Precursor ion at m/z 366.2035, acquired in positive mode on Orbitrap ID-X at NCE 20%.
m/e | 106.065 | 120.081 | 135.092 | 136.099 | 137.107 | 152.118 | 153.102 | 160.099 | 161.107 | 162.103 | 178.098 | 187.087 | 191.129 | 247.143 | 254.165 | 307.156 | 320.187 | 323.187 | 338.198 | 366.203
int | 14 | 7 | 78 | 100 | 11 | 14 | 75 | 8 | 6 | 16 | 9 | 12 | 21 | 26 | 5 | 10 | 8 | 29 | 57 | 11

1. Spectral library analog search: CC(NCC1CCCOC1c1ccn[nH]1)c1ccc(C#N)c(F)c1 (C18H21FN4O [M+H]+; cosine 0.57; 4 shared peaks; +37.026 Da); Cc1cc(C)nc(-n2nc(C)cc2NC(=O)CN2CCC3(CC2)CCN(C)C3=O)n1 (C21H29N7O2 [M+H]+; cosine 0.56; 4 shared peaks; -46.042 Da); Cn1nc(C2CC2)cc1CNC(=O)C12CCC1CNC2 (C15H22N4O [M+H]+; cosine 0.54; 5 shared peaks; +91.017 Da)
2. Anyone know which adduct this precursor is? [M+H]+
3. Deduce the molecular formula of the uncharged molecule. C19H23N7O
4. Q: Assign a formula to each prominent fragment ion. 162.103 C9H12N3+; 136.099 C8H12N2+; 135.092 C8H11N2+
5. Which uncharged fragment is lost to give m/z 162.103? C10H12N4O
6. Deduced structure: Cc1nnnn1C(Cc1ccccc1)C(=O)NCc1cccc(N(C)C)n1
